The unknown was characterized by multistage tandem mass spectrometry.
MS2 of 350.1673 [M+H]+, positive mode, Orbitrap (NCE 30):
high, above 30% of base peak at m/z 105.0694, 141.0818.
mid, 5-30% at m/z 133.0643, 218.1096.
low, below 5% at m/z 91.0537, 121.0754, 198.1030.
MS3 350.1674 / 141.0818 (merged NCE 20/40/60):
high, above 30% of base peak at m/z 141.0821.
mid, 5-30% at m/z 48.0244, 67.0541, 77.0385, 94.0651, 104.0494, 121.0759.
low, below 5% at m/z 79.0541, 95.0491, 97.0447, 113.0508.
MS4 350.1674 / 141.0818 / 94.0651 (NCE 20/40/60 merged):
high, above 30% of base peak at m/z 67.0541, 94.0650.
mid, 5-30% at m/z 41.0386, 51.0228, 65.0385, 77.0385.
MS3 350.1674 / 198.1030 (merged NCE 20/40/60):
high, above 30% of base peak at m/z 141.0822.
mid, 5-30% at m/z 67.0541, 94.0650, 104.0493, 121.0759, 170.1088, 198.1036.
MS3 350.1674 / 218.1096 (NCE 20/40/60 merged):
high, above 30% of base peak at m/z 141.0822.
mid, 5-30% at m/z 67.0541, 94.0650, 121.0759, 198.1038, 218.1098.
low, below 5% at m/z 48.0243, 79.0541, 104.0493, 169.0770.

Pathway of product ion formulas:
C18H22F2N3O2+, minus C11H12FNO2 gives C7H10FN2+, minus CH2FN gives C6H8N+
C18H22F2N3O2+, minus C6H10F2O2 gives C12H12N3+
C18H22F2N3O2+, minus C9H8O gives C9H14F2N3O+
Based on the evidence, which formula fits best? C18H21F2N3O2
Which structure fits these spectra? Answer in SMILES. c1(CCC(=O)NCc2nc(C3CCC(F)(F)CC3)no2)ccccc1
